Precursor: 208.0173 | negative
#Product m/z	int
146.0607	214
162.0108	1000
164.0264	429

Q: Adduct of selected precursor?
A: [M-H]-
Q: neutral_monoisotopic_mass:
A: 209.0244
Q: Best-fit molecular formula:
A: C10H8ClNO2
Q: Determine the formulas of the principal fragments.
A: 162.0108 C9H5ClN-
Q: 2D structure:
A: O=C(O)Cc1c[nH]c2ccc(Cl)cc12
Q: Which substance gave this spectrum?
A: 5-Chloroindole-3-acetic acid
Q: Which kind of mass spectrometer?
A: Orbitrap ID-X
Q: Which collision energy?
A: NCE 60%
